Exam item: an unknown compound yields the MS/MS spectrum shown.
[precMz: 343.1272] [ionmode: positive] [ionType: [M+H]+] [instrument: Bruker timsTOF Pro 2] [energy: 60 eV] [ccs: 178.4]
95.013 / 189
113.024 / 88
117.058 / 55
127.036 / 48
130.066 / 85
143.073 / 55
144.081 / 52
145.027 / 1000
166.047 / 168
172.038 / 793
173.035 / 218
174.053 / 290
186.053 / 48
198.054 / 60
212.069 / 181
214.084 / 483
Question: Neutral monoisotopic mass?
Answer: 342.1191
Question: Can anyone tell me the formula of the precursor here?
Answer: C16H18F3N2O3+
Question: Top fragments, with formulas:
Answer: 214.084 C11H11F3N+, 212.069 C11H9F3N+, 198.054 C10H7F3N+, 174.053 C8H7F3N+, 172.038 C8H5F3N+, 145.027 C7H4F3+, 113.024 C5H5O3+, 95.013 C5H3O2+
Question: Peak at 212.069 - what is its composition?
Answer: C11H9F3N+
Question: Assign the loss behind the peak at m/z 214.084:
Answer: C5H7NO3
Question: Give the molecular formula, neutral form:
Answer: C16H17F3N2O3
Question: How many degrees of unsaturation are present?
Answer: 8
Question: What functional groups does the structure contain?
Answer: carboxylic acid, amide, aniline nitrogen, benzene ring, pyrrolidine, trifluoromethyl
Question: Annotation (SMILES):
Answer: C(F)(F)(F)c1ccc(N2CCC(NC(=O)C3(C(=O)O)CC3)C2)cc1
